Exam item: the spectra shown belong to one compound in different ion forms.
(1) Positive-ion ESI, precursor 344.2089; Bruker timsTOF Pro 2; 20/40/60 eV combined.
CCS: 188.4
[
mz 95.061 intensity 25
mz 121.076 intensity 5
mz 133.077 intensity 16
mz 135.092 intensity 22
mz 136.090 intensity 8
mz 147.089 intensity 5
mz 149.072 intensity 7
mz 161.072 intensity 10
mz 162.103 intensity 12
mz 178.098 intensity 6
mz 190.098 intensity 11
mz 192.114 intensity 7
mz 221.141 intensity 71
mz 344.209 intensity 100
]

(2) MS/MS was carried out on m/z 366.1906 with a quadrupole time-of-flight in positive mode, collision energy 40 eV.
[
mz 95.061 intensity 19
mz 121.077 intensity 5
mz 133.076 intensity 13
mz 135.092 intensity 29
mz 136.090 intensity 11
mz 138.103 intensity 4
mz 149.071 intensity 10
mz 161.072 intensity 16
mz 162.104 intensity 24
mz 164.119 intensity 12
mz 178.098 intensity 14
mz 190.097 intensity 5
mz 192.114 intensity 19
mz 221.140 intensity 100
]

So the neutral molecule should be 343.2016 from 344.2089 as [M+H]+; 343.2014 from 366.1906 as [M+Na]+.
- Neutral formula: C18H25N5O2
- List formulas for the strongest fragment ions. from the [M+Na]+ precursor, 221.140 C11H17N4O+, 192.114 C10H14N3O+, 162.104 C9H12N3+, 135.092 C8H11N2+, 95.061 C5H7N2+
- In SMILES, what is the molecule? n1(C)cc(C2CN(Cc3noc4c3CCCC4)CC2C(=O)NC)cn1
